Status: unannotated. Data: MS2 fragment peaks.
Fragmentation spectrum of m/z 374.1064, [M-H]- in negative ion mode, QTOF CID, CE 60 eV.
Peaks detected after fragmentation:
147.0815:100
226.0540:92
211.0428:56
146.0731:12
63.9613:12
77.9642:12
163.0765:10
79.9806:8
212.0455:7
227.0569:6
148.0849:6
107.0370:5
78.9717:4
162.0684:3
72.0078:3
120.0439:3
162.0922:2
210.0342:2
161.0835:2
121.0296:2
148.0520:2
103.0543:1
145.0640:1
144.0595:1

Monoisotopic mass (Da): 375.1140. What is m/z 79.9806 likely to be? H2NO2S-. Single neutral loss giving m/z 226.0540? C9H8O2. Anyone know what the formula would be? C19H21NO5S. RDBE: 10. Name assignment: (2S)-2-(2,2-dimethyl-2,3-dihydro-1-benzofuran-5-sulfonamido)-3-phenylpropanoic acid. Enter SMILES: CC1(C)Cc2cc(S(=O)(=O)NC(Cc3ccccc3)C(=O)O)ccc2O1.
